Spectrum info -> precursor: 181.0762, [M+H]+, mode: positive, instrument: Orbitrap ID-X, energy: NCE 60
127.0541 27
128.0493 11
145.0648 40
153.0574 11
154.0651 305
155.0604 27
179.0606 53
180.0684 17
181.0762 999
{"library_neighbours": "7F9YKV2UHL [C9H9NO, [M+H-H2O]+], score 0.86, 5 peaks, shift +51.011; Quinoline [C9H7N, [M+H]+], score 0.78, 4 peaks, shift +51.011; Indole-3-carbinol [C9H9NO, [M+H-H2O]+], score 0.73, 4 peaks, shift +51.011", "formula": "C12H8N2", "smiles": "c1ccc2ccc3cccnc3c2n1", "name": "1,10-phenanthroline"}
